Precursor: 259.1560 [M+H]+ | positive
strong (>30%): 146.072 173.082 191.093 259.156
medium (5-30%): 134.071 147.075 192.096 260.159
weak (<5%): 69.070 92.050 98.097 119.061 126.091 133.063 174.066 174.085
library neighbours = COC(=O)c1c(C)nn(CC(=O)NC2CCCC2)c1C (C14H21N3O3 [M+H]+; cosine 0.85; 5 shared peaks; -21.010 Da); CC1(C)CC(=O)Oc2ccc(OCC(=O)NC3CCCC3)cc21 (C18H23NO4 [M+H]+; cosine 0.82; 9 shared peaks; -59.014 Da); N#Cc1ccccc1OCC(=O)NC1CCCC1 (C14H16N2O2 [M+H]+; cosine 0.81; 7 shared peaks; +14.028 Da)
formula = C14H18N4O
smiles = C(NC(=O)Cn1cc(-n2cccc2)cn1)C1CCC1
instrument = Bruker timsTOF Pro 2
collision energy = 20 eV
ccs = 168.4
